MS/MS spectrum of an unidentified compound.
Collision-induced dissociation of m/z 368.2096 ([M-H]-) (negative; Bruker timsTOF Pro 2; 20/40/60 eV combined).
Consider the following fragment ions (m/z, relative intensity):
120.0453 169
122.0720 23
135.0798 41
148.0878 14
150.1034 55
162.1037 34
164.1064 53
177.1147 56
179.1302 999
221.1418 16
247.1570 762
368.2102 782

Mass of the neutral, [M-H]- basis: 368.2096 + 1.0073 = 369.2169 Da
Neutral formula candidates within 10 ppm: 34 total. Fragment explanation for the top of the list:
C20H27N5O2 +1.1 ppm, 100%
C15H28ClN9 +3.4 ppm, 100%
C19H31NO6 +4.7 ppm, 100%
The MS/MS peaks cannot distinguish C20H27N5O2 from C15H28ClN9. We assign C20H27N5O2 (+1.1 ppm error, RDBE 10).
Assigned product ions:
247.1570 C13H19N4O-, loss of C7H7NO
179.1302 C9H15N4-, loss of C11H11NO2
177.1147 C9H13N4-, loss of C11H13NO2
164.1064 C10H14NO-, loss of C10H12N4O
150.1034 C8H12N3-, loss of C12H14N2O2
135.0798 C9H11O-, loss of C11H15N5O
120.0453 C7H6NO-, loss of C13H20N4O
We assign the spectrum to N-{4-[4-(5-ethyl-1H-1,2,4-triazol-3-yl)piperidin-1-yl]-4-oxobutan-2-yl}benzamide, formula C20H27N5O2, SMILES N1(C(=O)CC(C)NC(=O)c2ccccc2)CCC(c2n[nH]c(CC)n2)CC1.
